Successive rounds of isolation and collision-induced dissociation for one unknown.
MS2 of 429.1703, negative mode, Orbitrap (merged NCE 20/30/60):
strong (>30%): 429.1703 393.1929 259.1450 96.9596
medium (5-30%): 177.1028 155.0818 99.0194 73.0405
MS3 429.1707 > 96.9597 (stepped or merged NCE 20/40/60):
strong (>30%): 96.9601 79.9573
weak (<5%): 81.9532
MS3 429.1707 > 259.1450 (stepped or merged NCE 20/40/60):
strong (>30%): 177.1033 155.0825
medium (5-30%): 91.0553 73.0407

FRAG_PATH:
C22H26ClN4O3- -(C7H7ClN2O)-> C15H19N2O2-
Which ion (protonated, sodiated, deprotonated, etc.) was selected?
[M+Cl]-
What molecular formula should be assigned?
C22H26N4O3
Canonical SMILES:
O=C(CNC(=O)C1CCCN(C(=O)c2ccncc2)C1)NCCc1ccccc1
Name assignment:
N-(2-phenylethyl)-2-{[1-(pyridine-4-carbonyl)piperidin-3-yl]formamido}acetamide
